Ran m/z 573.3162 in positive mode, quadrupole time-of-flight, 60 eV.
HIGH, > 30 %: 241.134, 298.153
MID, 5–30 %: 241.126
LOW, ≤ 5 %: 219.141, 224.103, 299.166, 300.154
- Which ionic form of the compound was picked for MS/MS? [2M+Na]+
- Uncharged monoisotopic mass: 275.1634
- Formula: C15H21N3O2
- Note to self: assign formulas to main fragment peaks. 298.153 C15H21N3NaO2+
- IHD? 7
- Which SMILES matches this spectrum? CNC(=O)NC(C)(C)C(=O)Nc1ccc2c(c1)CCC2
